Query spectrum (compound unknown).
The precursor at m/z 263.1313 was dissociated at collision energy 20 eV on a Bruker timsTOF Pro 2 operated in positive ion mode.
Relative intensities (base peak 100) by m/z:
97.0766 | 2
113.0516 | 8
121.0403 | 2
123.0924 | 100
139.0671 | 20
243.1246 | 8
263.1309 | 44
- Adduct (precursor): [M+H]+
- Give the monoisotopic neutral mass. 262.1230
- Neutral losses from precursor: FH (hydrogen fluoride) to 243.1246
- Top-ranked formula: C13H15FN4O
- Key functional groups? amide; pyridine; pyrazole; aryl fluoride
- Structure, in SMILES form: Cc1cc(C)n(C(C)C(=O)Nc2ccncc2F)n1
